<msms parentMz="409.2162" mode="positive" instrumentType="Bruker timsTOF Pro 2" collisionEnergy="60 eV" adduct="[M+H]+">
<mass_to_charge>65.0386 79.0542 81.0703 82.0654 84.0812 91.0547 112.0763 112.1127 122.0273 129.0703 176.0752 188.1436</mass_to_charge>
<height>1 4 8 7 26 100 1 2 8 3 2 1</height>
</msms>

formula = C21H32N2O4S
smiles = CCS(=O)(=O)N1CCC(C(=O)N(Cc2ccccc2)CC2(O)CCCC2)CC1
name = N-benzyl-1-(ethanesulfonyl)-N-[(1-hydroxycyclopentyl)methyl]piperidine-4-carboxamide
